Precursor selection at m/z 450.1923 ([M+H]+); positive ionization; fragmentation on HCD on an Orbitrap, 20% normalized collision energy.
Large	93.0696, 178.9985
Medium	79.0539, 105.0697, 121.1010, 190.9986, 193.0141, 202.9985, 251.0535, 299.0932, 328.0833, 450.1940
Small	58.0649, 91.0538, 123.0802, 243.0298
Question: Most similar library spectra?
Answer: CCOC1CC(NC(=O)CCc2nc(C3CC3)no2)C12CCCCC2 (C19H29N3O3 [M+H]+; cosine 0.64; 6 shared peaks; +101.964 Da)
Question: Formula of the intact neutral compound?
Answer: C27H31NOS2
Question: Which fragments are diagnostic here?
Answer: 91.0538 = benzyl/tropylium
Question: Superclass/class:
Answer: Organoheterocyclic compounds > Bi- and oligothiophenes
Question: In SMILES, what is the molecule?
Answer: CCN(CC=CC#CC(C)(C)C)Cc1cccc(OCc2cc(-c3ccsc3)cs2)c1
